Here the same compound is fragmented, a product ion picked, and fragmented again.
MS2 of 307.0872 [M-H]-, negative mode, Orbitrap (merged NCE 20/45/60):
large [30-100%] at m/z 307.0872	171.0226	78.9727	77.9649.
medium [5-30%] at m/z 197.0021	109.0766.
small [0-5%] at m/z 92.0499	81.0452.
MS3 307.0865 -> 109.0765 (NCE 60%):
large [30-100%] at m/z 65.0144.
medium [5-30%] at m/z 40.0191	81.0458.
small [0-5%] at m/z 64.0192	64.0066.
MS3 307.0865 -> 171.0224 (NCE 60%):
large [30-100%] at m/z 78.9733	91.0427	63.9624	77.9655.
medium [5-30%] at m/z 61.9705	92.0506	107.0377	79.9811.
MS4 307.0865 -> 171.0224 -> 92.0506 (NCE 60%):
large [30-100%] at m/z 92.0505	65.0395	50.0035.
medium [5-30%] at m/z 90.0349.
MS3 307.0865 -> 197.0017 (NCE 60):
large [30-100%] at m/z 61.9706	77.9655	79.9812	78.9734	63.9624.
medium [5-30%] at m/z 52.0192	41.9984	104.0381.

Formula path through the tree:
C13H15N4O3S- -(C7H6N2O3S)-> C6H9N2-
C13H15N4O3S- -(C7H8N2O)-> C6H7N2O2S- -(HNO2S)-> C6H6N-
C13H15N4O3S- -(C6H10N2)-> C7H5N2O3S-
FORMULA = C13H16N4O3S
SMILES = CCn1ncc(C(=O)Nc2ccc(S(N)(=O)=O)cc2)c1C
